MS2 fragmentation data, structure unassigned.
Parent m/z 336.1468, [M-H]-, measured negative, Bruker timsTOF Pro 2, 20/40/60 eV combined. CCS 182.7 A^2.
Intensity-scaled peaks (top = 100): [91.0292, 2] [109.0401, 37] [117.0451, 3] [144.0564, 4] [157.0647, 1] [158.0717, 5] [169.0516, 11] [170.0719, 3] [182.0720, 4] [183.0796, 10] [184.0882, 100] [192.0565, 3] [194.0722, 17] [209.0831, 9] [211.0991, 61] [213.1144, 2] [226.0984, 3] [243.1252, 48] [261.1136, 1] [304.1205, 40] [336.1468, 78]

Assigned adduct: [M-H]-. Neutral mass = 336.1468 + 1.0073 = 337.1541 Da.
Tolerance 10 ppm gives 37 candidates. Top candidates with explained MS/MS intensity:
C9H21FN9O2P +0.3 ppm, 94%
C18H19N5O2 +0.6 ppm, 100%
C10H23N7O4S +2.5 ppm, 99%
C16H24N3O3P -4.3 ppm, 95%
Parsimony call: C18H19N5O2 (+0.6 ppm, RDBE 12) beats C10H23N7O4S, which covers the fragments equally but needs more heteroatom kinds.
Fragment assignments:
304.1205 C17H14N5O-, loss of methanol (CH4O)
243.1252 C13H15N4O-, loss of C5H3NO
211.0991 C12H11N4-, loss of C6H7NO2
184.0882 C11H10N3-, loss of C7H8N2O2
109.0401 C5H5N2O-, loss of C13H13N3O
Substructure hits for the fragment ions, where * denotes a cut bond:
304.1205 *C1CC(c2nc(-c3cccnc3)c[nH]2)N(C(=O)c2ccc[nH]2)C1
243.1252 *N1CC(OC)CC1c1nc(-c2cccnc2)c[nH]1
211.0991 *C1CC(c2nc(-c3cccnc3)c[nH]2)N(*)C1
109.0401 *N(*)C(=O)c1ccc[nH]1
Our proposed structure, COC1CC(c2nc(-c3cccnc3)c[nH]2)N(C(=O)c2ccc[nH]2)C1, matches the formula C18H19N5O2.
